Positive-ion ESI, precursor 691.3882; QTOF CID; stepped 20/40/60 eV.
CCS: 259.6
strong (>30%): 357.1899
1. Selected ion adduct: [2M+Na]+
2. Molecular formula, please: C17H26N4O3
